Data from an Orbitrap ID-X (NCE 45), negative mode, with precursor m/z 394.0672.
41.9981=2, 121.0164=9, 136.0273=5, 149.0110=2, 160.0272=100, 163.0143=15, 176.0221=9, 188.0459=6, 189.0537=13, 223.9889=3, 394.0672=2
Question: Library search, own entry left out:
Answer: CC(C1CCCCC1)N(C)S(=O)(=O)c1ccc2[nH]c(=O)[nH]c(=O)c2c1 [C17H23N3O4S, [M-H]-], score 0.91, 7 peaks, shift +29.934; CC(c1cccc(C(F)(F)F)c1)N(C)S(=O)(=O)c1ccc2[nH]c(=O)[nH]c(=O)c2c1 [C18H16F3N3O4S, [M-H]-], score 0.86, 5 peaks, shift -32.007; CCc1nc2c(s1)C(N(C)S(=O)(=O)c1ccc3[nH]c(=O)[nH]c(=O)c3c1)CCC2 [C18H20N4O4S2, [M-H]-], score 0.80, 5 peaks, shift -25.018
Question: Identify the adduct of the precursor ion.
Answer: [M-H]-
Question: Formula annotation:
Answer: C17H15F2N3O4S
Question: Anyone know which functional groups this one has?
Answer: sulfonamide; benzene ring; pyrimidine; aryl fluoride
Question: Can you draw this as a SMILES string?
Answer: CC(c1cc(F)ccc1F)N(C)S(=O)(=O)c1ccc2[nH]c(=O)[nH]c(=O)c2c1
